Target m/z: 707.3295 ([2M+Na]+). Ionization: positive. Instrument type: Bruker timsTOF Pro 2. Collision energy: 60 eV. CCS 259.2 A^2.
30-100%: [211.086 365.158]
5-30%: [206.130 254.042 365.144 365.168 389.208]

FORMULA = C18H22N4O3
FRAGMENTS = 365.158 C18H22N4NaO3+; 211.086 C13H11N2O+
SMILES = N#Cc1c2c(cn(CC(=O)NCCCN3CCCC3=O)c1=O)CCC2
